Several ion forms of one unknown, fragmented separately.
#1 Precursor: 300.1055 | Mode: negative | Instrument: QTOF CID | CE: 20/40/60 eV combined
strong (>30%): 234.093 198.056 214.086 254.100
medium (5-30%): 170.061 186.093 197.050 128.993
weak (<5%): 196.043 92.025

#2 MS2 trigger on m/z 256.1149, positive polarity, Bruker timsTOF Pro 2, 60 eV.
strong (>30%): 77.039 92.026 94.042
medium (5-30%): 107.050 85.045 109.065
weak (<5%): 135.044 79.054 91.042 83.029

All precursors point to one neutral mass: 255.1073 from 300.1055 as [M+HCOO]-; 255.1076 from 256.1149 as [M+H]+.
- Formula: C13H15F2NO2
- What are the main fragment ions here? from the [M+HCOO]- precursor, 254.100 C13H14F2NO2-, 234.093 C13H13FNO2-, 214.086 C13H12NO2-, 198.056 C12H8NO2-, 170.061 C11H8NO-
- Structural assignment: COc1cccc(C(=O)NCC2CC(F)(F)C2)c1
